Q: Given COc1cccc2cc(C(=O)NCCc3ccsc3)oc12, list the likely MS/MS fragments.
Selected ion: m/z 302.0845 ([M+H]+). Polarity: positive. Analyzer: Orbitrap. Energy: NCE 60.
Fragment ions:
- 44.9793 <72>
- 46.9949 <49>
- 62.0183 <173>
- 67.0541 <170>
- 89.0384 <88>
- 91.0541 <53>
- 95.0490 <106>
- 111.0262 <999>
- 117.0334 <124>
- 119.0490 <233>
- 121.0647 <60>
- 175.0391 <504>
